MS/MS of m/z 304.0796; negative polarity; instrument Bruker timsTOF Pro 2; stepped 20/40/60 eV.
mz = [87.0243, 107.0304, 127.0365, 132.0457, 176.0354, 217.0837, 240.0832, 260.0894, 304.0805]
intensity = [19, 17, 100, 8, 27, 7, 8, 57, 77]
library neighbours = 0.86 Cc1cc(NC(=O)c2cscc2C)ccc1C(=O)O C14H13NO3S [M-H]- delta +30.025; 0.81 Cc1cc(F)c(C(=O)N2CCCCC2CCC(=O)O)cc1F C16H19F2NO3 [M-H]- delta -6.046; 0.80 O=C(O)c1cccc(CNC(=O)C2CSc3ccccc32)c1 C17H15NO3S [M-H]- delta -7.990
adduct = [M-H]-
formula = C16H13F2NO3
smiles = O=C(Cc1ccc(F)c(F)c1)NCc1cccc(C(=O)O)c1
